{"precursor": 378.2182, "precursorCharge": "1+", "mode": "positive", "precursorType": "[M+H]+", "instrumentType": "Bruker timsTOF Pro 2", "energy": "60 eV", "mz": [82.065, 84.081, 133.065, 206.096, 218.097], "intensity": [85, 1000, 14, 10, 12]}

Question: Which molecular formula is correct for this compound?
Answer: C23H27N3O2
Question: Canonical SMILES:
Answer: COc1ccc(C(CNC(=O)C2CCCN2C)c2c[nH]c3ccccc23)cc1
Question: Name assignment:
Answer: (2S)-N-[2-(1H-indol-3-yl)-2-(4-methoxyphenyl)ethyl]-1-methylpyrrolidine-2-carboxamide
